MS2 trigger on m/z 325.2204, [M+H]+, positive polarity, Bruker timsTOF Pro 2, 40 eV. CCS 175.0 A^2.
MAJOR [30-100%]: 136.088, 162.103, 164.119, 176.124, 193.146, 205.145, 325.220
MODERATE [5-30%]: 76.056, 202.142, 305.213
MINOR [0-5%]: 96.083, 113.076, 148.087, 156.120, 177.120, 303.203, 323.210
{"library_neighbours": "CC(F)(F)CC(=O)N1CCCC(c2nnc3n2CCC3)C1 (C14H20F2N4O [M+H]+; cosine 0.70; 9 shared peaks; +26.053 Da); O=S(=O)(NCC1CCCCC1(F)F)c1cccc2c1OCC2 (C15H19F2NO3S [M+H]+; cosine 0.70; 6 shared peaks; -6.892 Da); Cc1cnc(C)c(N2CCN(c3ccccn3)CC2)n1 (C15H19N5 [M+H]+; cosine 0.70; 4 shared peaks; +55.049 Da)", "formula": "C17H26F2N4", "fragments": "305.213 C17H26FN4+, 205.145 C11H17N4+, 202.142 C11H18F2N+, 193.146 C10H17N4+, 176.124 C9H16F2N+, 164.119 C9H14N3+, 162.103 C9H12N3+, 136.088 C7H10N3+", "neutral_losses": "FH (hydrogen fluoride) to 305.213", "groups": "tertiary amine, piperidine", "smiles": "FC1(F)CCCCC1CN1CCCC(c2nnc3n2CCC3)C1", "name": "1-[(2,2-difluorocyclohexyl)methyl]-3-{5H,6H,7H-pyrrolo[2,1-c][1,2,4]triazol-3-yl}piperidine"}
